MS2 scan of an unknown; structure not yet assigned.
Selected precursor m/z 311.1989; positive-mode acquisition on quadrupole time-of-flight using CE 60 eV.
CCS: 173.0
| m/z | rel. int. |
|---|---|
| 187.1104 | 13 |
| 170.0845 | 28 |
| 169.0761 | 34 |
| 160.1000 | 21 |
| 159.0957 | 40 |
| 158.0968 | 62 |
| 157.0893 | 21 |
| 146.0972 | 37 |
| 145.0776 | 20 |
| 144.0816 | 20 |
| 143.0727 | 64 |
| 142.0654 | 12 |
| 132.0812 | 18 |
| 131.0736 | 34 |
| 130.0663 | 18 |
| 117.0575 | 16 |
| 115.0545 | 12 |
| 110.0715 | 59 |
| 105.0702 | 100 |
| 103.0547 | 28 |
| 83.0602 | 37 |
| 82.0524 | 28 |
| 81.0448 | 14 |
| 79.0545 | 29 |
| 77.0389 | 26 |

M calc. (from [M+H]+): 311.1989 - 1.0073 = 310.1916 Da
10 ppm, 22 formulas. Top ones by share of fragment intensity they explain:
C14H23FN6O -0.4 ppm, 89%
C16H27ClN4 -2.6 ppm, 64%
C17H22N6 +3.3 ppm, 95%
C14H26N6S -7.6 ppm, 91%
Note: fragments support C17H22N6 best. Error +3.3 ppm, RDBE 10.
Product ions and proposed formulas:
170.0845 C11H10N2+, loss of C6H13N4
169.0761 C11H9N2+, loss of C6H14N4
110.0715 C5H8N3+, loss of C12H15N3
105.0702 C8H9+, loss of C9H14N6
103.0547 C8H7+, loss of C9H16N6
83.0602 C4H7N2+, loss of C13H16N4
82.0524 C4H6N2+, loss of C13H17N4
81.0448 C4H5N2+, loss of C13H18N4
77.0389 C6H5+, loss of C11H18N6; phenyl
All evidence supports C17H22N6 with the connectivity n1c(C(C)Nc2cnn(-c3cc(C)ccc3C)c2C)cnn1C.
